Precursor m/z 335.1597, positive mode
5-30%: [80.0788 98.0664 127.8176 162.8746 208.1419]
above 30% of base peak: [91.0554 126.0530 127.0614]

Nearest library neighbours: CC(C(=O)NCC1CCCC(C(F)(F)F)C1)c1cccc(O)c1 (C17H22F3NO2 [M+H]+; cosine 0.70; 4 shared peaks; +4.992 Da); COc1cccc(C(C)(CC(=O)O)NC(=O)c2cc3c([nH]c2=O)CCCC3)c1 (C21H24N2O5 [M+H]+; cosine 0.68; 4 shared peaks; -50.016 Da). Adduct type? [M+NH4]+. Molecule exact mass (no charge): 317.1263. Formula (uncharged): C17H19NO5. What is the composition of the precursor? C17H23N2O5+. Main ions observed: 127.0614 C6H9NO2+, 126.0530 C6H8NO2+, 91.0554 C7H7+. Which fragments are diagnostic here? 91.0554 = benzyl/tropylium. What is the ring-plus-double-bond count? 9. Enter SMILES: COc1ccc2c(c1)C=C(C(=O)N1CCC(C(=O)O)CC1)CO2. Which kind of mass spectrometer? Bruker timsTOF Pro 2. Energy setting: 40 eV. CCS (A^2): 174.9.
